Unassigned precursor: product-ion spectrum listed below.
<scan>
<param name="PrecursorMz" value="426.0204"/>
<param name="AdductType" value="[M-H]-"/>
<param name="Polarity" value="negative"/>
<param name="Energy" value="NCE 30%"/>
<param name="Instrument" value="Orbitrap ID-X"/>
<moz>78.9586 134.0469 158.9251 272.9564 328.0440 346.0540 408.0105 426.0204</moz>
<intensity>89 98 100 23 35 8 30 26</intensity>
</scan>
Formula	C10H15N5O10P2
Np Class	Carbohydrates / Nucleosides
Smiles	Nc1ncnc2c1ncn2C1OC(COP(=O)(O)OP(=O)(O)O)C(O)C1O
Name	Adenosine 5'-diphosphate
Reported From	Arabidopsis thaliana, Homo sapiens, among others
